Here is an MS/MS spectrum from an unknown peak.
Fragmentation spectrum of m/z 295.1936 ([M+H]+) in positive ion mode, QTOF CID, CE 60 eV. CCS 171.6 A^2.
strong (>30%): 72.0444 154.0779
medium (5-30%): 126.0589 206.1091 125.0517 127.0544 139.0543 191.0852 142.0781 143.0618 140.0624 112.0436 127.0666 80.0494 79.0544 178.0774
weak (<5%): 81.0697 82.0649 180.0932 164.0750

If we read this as [M+H]+, the neutral should be 295.1936 - 1.0073 = 294.1863 Da.
How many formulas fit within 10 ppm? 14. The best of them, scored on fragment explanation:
C15H23FN4O +2.5 ppm, 87%
C18H22N4 +6.4 ppm, 82%
C10H26N6O2S +8.6 ppm, 83%
Discriminating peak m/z 142.0781: C15H23FN4O explains as C6H9FN3+; C10H26N6O2S has no candidate.
Chosen: C15H23FN4O. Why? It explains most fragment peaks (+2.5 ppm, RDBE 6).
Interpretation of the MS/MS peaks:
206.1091 C11H13FN3+, loss of C4H11NO
154.0779 C7H9FN3+, loss of C8H15NO
126.0589 C6H7FN2+, loss of C9H17N2O
125.0517 C6H6FN2+, loss of C9H18N2O
72.0444 C3H6NO+, loss of C12H18FN3
These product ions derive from CCc1ncnc(N2CCC(CC(=O)N(C)C)CC2)c1F, molecular formula C15H23FN4O.
